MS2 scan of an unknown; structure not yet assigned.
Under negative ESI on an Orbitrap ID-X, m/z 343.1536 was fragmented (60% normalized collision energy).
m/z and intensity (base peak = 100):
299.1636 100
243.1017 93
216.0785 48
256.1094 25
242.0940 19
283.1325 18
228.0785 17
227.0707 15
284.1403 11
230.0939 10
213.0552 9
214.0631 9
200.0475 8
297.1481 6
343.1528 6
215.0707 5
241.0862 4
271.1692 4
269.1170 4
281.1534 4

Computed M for [M-H]-: 343.1536 + 1.0073 = 344.1609
Against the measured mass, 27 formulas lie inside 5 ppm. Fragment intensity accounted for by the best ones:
C13H21FN6O4 +0.1 ppm, 95%
C18H26F2O2S -3.7 ppm, 99%
C20H24O5 -4.4 ppm, 100%
Peak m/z 281.1534 is consistent with C19H21O2-, a subformula of C20H24O5 but not of C18H26F2O2S.
In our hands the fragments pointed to C20H24O5: -4.4 ppm, RDBE 9.
Working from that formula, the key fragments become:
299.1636 C19H23O3-, loss of carbon dioxide (CO2)
283.1325 C18H19O3-, loss of C2H4O2
256.1094 C16H16O3-, loss of C4H7O2
243.1017 C15H15O3-, loss of C5H8O2
242.0940 C15H14O3-, loss of C5H9O2
228.0785 C14H12O3-, loss of C6H11O2
216.0785 C13H12O3-, loss of C7H11O2
Structural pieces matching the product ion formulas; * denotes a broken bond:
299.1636 *C1C(=O)c2cc(C(C)C)c(O)c(O)c2C2(*)CCCC(C)(C)C12
Matched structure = Galdosol, C20H24O5, CC(C)c1cc2c(c(O)c1O)C13CCCC(C)(C)C1C(OC3=O)C2=O
The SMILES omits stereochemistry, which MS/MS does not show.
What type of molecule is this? Terpene lactones
In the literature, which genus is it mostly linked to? Salvia
